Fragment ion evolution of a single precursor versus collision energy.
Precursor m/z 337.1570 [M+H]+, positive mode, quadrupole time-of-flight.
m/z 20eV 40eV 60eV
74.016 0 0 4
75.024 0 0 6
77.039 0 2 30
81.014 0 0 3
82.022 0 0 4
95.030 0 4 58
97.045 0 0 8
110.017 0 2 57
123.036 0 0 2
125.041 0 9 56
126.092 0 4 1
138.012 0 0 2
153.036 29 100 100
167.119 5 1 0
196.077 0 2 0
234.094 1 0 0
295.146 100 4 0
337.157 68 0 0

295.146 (C15H20FN2O3+) dominates at low energy and 153.036 (C8H6FO2+) at high energy.
For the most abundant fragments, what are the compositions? 295.146 C15H20FN2O3+; 153.036 C8H6FO2+; 125.041 C7H6FO+; 110.017 C6H3FO+; 95.030 C6H4F+; 77.039 C6H5+. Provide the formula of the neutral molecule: C17H21FN2O4. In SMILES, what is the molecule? COc1cccc(C(=O)N2CCC3OCCN(C(C)=O)C3C2)c1F.
